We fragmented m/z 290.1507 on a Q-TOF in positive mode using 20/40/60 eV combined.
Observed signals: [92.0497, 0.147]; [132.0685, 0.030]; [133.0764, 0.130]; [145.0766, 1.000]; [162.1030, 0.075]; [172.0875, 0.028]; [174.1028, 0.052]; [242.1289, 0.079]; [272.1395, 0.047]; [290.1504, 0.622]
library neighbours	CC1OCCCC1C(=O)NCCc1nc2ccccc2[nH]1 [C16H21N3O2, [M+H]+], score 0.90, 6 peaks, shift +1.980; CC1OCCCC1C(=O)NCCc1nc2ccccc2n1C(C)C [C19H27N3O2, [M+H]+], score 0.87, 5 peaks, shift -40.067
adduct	[M+H]+
neutral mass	289.1426
candidate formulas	C8H19N9OS (+0.3 ppm), C15H19N3O3 (+2.7 ppm), C10H19F4N3O2 (+7.2 ppm); 20 CHNOPSFCl formulas within 10 ppm
formula	C15H19N3O3
fragments	145.0766 C9H9N2+; 133.0764 C8H9N2+; 92.0497 C6H6N+
smiles	O=C(NCCc1nc2ccccc2[nH]1)C1(O)CCOCC1
